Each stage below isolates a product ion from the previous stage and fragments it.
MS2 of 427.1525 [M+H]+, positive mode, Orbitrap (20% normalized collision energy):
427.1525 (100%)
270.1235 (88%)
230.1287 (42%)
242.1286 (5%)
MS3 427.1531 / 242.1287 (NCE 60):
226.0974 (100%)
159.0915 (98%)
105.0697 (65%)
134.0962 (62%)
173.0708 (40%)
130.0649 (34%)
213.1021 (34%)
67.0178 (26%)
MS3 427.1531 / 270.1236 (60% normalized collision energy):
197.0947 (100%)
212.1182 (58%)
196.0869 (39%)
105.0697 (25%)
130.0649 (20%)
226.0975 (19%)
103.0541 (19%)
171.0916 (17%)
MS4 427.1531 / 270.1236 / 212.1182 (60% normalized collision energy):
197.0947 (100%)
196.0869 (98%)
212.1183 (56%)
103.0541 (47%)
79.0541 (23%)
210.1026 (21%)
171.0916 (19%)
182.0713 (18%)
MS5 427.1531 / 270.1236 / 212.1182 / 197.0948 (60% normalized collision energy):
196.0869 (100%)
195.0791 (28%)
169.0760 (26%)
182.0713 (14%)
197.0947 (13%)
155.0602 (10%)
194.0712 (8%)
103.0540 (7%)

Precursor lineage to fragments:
C22H24ClN4O3+, minus C8H8ClNO2 gives C14H16N3O+
C22H24ClN4O3+, minus C7H8ClNO gives C15H16N3O2+, minus C2H2O2 gives C13H14N3+, minus CH3 gives C12H11N3+
1. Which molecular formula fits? C22H23ClN4O3
2. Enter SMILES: COc1ccc(NC(=O)Cn2c(Nc3cc(C)cc(C)c3)nc(C)cc2=O)cc1Cl
